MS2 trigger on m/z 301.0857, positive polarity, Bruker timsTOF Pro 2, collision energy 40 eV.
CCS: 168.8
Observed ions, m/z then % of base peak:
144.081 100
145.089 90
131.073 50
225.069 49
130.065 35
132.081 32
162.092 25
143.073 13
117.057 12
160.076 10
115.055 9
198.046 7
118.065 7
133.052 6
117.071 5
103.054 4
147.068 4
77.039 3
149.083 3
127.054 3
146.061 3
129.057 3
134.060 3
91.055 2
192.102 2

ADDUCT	[M+H]+
FORMULA	C12H16N2O5S
NAME	2-[2-(6-sulfamoyl-2,3-dihydro-1H-indol-1-yl)ethoxy]acetic acid
SMILES	NS(=O)(=O)c1ccc2c(c1)N(CCOCC(=O)O)CC2
